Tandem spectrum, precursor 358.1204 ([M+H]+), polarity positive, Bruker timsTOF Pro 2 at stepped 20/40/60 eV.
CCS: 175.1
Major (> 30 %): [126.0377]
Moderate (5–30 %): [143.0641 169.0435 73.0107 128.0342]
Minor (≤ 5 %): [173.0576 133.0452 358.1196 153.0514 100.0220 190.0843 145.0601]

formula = C16H18F3N3OS
smiles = Cc1csc(C(C)NC(=O)NCc2ccccc2CC(F)(F)F)n1
